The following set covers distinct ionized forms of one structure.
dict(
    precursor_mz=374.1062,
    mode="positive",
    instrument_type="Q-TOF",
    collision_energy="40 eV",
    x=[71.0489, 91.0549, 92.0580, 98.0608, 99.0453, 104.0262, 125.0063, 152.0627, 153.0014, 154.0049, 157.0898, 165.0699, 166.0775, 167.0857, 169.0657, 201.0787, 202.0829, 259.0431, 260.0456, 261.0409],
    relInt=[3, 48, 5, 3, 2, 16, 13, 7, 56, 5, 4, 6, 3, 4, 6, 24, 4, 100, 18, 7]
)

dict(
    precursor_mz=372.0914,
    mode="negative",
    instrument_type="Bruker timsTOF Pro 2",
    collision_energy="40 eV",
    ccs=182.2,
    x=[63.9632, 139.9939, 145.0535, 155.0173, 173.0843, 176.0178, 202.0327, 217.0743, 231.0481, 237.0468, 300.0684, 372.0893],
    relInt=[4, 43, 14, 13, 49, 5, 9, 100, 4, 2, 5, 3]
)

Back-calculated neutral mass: 373.0989 from 374.1062 as [M+H]+, 373.0987 from 372.0914 as [M-H]-.
Based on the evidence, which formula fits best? C19H19NO5S. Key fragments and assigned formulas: from the [M-H]- precursor, 217.0743 C12H11NO3-, 202.0327 C11H8NOS-, 155.0173 C7H7O2S-, 145.0535 C9H7NO-, 139.9939 C6H4O2S-. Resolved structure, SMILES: O=C(NC1CC(C(=O)O)C1)c1cccc(S(=O)(=O)Cc2ccccc2)c1.
